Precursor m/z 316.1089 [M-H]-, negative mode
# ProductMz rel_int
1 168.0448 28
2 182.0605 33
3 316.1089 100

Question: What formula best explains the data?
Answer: C19H15N3O2
Question: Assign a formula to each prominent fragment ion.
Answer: 182.0605 C12H8NO-, 168.0448 C11H6NO-
Question: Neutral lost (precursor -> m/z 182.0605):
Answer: C7H6N2O
Question: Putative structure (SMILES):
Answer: O=C(CN1C(=O)c2cccc3cccc1c23)NCc1cccnc1
Question: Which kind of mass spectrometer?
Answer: Orbitrap ID-X
Question: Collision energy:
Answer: NCE 20%
